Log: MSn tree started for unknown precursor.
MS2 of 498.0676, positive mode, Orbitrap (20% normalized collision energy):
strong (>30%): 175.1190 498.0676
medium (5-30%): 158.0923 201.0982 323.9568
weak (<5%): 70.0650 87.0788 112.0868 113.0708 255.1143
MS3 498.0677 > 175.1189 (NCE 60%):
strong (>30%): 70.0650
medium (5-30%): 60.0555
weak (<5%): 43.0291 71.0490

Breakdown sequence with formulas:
C17H20N7O5S3+ -(C11H5N3O3S3)-> C6H15N4O2+
1. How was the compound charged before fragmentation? [M+H]+
2. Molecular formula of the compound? C17H19N7O5S3
3. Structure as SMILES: S(=O)(=O)(Nc1ccsc1C(=O)NC(CCCN=C(N)N)C(=O)O)c1cccc2nsnc12
